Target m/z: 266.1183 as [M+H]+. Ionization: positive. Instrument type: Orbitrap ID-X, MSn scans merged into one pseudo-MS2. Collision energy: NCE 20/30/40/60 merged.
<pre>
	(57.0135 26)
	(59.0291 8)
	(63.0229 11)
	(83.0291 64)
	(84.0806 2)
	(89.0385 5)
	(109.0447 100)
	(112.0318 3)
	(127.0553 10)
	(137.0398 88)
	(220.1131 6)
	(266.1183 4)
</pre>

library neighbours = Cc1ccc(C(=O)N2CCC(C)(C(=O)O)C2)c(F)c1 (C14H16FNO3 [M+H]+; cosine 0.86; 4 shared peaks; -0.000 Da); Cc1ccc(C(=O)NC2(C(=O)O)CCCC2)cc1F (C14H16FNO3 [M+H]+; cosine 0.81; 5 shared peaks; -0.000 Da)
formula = C14H16FNO3
neutral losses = CH2O2 (formic acid (or H2O + CO)) to 220.1131
smiles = Cc1ccc(C(=O)N2CCC(C)(C(=O)O)C2)cc1F
